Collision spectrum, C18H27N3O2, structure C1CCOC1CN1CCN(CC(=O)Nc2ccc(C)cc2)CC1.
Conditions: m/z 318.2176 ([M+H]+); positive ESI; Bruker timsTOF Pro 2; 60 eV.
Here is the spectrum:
[168.1269,4],
[126.0914,3],
[124.1000,6],
[123.0920,3],
[120.0814,3],
[113.1079,12],
[111.0918,3],
[98.0846,100],
[97.0768,45],
[96.0805,3],
[94.0655,5],
[85.0654,2],
[83.0613,15],
[82.0657,4],
[70.0662,4]
